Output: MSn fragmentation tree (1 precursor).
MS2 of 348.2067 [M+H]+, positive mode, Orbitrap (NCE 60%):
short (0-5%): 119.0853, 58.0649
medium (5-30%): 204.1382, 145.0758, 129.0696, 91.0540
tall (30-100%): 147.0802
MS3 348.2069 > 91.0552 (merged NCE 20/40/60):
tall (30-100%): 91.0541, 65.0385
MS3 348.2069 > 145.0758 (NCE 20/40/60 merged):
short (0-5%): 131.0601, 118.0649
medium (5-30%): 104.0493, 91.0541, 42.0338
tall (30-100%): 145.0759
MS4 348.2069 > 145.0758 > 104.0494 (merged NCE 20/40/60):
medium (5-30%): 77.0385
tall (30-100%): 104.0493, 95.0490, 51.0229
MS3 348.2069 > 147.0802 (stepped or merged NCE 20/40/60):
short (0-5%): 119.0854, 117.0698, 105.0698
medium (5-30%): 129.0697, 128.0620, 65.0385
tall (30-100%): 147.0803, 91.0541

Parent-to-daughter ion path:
C22H26N3O+ -(C15H19N3O)-> C7H7+
C22H26N3O+ -(C13H17NO)-> C9H9N2+ -(C2H3N)-> C7H6N+
C22H26N3O+ -(C12H15N3)-> C10H11O+
State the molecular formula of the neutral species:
C22H25N3O
Annotation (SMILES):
O=C(CCCc1ccccc1)NCCCn1ccnc1-c1ccccc1
